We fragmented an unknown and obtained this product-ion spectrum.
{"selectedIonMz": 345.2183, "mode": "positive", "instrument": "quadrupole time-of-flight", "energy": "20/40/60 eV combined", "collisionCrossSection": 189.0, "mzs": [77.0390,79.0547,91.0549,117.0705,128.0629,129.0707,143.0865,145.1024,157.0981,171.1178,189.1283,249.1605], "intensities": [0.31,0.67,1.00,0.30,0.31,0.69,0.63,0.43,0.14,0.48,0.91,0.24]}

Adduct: [M+H]+
Formula: C20H28N2O3
Smiles: O=C(NC1C=CC(CO)C1)NC(CC1CCOCC1)c1ccccc1
